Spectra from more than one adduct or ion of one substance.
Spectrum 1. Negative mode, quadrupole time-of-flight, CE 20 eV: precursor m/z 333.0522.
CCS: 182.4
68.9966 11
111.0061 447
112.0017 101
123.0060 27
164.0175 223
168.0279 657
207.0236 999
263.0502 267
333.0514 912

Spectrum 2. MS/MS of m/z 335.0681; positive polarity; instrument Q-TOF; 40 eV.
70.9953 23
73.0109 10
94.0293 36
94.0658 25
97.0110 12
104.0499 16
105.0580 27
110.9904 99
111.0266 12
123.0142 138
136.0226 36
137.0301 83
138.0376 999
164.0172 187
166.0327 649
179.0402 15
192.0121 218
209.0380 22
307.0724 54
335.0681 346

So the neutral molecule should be 334.0595 from 333.0522 as [M-H]-, 334.0608 from 335.0681 as [M+H]+.
What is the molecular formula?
C13H13F3N2O3S
Write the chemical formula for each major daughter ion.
from the [M-H]- precursor, 263.0502 C12H11N2O3S-; 207.0236 C9H7N2O2S-; 168.0279 C5H5F3NO2-; 164.0175 C8H6NOS-; 111.0061 C3H2F3O-
Assigned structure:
Cc1sc(-c2ccco2)nc1C(=O)NCCC(O)C(F)(F)F
